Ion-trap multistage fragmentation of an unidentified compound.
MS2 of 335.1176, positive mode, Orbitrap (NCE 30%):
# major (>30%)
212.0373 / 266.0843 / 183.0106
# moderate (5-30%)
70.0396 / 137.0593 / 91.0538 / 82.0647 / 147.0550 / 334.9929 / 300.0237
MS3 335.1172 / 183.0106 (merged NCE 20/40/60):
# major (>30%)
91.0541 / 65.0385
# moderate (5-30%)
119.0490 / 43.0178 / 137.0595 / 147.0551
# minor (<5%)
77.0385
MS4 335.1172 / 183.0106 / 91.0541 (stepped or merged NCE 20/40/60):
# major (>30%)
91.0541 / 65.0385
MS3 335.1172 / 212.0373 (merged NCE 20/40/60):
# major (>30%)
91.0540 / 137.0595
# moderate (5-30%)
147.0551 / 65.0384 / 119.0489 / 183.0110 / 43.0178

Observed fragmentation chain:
C15H19N4O3S+, minus C7H12N4 gives C8H7O3S+, minus CO3S gives C7H7+
C15H19N4O3S+, minus C6H9N3 gives C9H10NO3S+
1. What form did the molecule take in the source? [M+H]+
2. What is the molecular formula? C15H18N4O3S
3. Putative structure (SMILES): CC(=O)c1cccc(S(=O)(=O)N2CCC(n3nccn3)CC2)c1
